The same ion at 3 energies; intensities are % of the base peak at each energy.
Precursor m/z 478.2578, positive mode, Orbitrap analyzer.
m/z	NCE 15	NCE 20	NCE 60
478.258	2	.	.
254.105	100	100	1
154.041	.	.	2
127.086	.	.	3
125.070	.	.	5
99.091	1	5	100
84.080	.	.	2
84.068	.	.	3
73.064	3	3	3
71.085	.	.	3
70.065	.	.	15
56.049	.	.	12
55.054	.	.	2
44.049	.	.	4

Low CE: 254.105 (C12H17ClN3O+) most intense. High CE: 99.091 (C5H11N2+) most intense.
Adduct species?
[M+H]+
Which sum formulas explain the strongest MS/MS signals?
254.105 C12H17ClN3O+; 99.091 C5H11N2+; 70.065 C4H8N+; 56.049 C3H6N+
Deduce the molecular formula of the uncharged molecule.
C24H36ClN5O3
Q: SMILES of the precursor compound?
CCC(CC)C(=O)N1CCC(NC(=O)N2CCN(CC(=O)Nc3ccccc3Cl)CC2)CC1
